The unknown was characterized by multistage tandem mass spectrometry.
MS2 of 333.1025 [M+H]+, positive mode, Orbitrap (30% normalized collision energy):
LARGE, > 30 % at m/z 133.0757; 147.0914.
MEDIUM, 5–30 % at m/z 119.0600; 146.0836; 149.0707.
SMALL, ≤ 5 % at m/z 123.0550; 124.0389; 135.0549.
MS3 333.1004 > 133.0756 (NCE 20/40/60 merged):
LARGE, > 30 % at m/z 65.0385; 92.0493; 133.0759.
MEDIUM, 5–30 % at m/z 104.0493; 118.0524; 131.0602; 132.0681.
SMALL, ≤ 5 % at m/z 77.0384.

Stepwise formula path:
C15H17N4O3S+ -(C7H8N2O3S)-> C8H9N2+
1. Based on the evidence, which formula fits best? C15H16N4O3S
2. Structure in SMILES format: CN1c2ccccc2N(CCNC(=O)c2ccccn2)S1(=O)=O
